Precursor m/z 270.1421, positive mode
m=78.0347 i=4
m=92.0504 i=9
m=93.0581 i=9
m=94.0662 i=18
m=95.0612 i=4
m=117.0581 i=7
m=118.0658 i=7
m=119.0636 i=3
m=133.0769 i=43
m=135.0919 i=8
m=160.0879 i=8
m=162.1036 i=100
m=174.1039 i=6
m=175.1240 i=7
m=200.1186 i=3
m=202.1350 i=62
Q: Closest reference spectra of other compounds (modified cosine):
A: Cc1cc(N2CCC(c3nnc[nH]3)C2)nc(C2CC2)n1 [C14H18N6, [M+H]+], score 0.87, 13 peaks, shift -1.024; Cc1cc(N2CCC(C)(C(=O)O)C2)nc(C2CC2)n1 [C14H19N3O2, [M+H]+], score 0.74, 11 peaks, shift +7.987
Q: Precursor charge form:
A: [M+H]+
Q: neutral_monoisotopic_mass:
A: 269.1340
Q: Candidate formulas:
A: C13H17F2N3O (+3.2 ppm), C13H20FN3S (-5.1 ppm), C8H20FN5O2S (+9.8 ppm); 15 CHNOPSFCl formulas within 10 ppm
Q: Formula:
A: C13H17F2N3O
Q: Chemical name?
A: 2-cyclopropyl-4-[(3S)-3-(difluoromethoxy)pyrrolidin-1-yl]-6-methylpyrimidine
Q: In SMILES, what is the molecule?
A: Cc1cc(N2CCC(OC(F)F)C2)nc(C2CC2)n1
Q: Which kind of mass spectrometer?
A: Bruker timsTOF Pro 2
Q: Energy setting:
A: 60 eV
Q: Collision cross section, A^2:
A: 161.0
